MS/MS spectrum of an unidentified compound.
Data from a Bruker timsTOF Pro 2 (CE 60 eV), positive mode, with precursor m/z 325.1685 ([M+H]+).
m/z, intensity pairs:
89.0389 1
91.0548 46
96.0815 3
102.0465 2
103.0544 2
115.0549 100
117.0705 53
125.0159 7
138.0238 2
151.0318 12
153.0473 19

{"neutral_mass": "324.1605", "precursor_ion": "C17H26ClN2O2+", "fragments": "117.0705 C9H9+; 115.0549 C9H7+; 91.0548 C7H7+", "formula": "C17H25ClN2O2", "groups": "amide; alcohol; tertiary amine; benzene ring; piperidine; aryl chloride", "name": "2-{1-[(2-chloro-6-ethylphenyl)methyl]-3-hydroxypiperidin-3-yl}-N-methylacetamide", "smiles": "CCc1cccc(Cl)c1CN1CCCC(O)(CC(=O)NC)C1"}
